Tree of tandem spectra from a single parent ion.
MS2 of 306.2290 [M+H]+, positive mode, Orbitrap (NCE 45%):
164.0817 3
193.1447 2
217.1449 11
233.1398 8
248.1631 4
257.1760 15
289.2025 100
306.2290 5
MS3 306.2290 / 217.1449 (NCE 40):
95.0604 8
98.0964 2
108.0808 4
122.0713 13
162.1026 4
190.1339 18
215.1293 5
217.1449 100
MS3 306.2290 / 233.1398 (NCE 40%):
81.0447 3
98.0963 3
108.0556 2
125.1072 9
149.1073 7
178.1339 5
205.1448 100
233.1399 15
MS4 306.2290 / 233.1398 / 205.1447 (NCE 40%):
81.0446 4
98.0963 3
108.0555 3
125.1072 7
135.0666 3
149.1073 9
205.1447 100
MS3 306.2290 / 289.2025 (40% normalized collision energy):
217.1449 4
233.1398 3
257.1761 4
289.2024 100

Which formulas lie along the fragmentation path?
C16H28N5O+, minus C4H11NO gives C12H17N4+
C16H28N5O+, minus C4H11N gives C12H17N4O+, minus CO gives C11H17N4+
C16H28N5O+, minus H3N gives C16H25N4O+
Molecular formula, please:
C16H27N5O
SMILES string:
COC1CC(CN)N(c2cc(N3CCC(C)CC3)ncn2)C1
Name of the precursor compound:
1-[(2S,4S)-4-methoxy-1-[6-(4-methylpiperidin-1-yl)pyrimidin-4-yl]pyrrolidin-2-yl]methanamine
